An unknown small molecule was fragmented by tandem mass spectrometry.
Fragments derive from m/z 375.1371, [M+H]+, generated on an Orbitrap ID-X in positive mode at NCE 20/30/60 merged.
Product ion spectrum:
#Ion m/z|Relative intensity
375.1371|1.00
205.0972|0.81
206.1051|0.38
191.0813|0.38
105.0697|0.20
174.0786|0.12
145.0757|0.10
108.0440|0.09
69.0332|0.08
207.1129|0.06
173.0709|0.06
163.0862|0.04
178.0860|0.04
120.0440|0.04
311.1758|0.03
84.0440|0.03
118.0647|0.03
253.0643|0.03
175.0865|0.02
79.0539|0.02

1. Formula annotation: C19H22N2O4S
2. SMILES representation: COc1ccc(NS(=O)(=O)CCc2ccccc2)cc1N1CCCC1=O
